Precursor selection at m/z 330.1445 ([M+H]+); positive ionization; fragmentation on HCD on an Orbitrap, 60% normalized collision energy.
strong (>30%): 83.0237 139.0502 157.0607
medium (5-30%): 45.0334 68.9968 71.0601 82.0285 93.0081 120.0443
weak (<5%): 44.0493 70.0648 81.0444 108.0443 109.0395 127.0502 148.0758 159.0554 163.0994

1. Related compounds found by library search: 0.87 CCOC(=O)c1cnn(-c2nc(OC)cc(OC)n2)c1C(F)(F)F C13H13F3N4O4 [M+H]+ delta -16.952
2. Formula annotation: C17H19N3O4
3. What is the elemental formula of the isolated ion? C17H20N3O4+
4. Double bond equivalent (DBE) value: 10
5. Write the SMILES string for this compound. CCC1CN(C(=O)c2nc(OC)cc(OC)n2)c2ccccc2O1
